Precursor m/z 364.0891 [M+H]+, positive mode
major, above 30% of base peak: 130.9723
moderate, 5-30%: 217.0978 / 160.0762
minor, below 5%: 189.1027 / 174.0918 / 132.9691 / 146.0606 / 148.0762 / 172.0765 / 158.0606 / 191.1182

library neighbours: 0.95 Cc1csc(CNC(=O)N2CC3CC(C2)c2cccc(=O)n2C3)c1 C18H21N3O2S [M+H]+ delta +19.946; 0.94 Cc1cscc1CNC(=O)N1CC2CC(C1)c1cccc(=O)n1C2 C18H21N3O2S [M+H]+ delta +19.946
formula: C17H18ClN3O2S
fragments: 217.0978 C12H13N2O2+; 189.1027 C11H13N2O+; 160.0762 C10H10NO+; 130.9723 C5H4ClS+
smiles: O=C(NCc1ccc(Cl)s1)N1CC2CC(C1)c1cccc(=O)n1C2
instrument: Bruker timsTOF Pro 2
collision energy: 40 eV
ccs: 169.5
